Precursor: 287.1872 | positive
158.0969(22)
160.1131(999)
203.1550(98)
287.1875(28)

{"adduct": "[M+H]+", "formula": "C16H22N4O", "groups": "tertiary amine, aniline nitrogen, benzene ring, piperidine", "smiles": "n1nc(CN(C)C2CCCN(c3ccccc3)C2)oc1C", "name": "N-methyl-N-[(5-methyl-1,3,4-oxadiazol-2-yl)methyl]-1-phenylpiperidin-3-amine", "instrument": "Bruker timsTOF Pro 2", "collision_energy": "20 eV", "ccs": "163.5"}
